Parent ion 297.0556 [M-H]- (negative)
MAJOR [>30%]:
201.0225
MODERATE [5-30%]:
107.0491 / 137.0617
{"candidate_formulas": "C12H14N2O5S (+1.8 ppm), C15H11ClN4O (+2.5 ppm), C7H15ClF4N4S (-4.5 ppm), C13H7FN6O2 (+4.8 ppm); 63 CHNOPSFCl formulas within 10 ppm", "formula": "C12H14N2O5S", "fragments": "201.0225 C8H9O4S-; 137.0617 C8H9O2-; 107.0491 C7H7O-", "rdbe": "7", "groups": "methoxy, sulfonamide, benzene ring", "smiles": "COc1cccc(S(=O)(=O)Nc2cnoc2C)c1OC", "instrument": "Bruker timsTOF Pro 2", "collision_energy": "20 eV", "ccs": "262.0"}
